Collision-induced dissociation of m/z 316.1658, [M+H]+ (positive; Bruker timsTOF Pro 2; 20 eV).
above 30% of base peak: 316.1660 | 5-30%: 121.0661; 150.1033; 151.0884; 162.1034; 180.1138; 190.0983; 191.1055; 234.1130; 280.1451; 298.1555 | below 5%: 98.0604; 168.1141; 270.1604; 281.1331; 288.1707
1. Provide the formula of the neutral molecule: C17H21N3O3
2. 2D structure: C(=O)(COc1ccc(C)cc1)NC1CCOC1c1ccnn1C
3. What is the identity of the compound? N-[(2S,3S)-2-(1-methyl-1H-pyrazol-5-yl)oxolan-3-yl]-2-(4-methylphenoxy)acetamide
